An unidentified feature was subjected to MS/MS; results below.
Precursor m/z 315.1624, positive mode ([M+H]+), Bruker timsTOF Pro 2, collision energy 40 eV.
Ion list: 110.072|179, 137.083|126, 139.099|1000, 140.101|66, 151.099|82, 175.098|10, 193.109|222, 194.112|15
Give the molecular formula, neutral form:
C17H19FN4O
Can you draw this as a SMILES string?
O=C(C1CCC1c1ccc(F)cc1)N1CCC(c2nnc[nH]2)C1
Molecule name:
3-{1-[2-(4-fluorophenyl)cyclobutanecarbonyl]pyrrolidin-3-yl}-4H-1,2,4-triazole
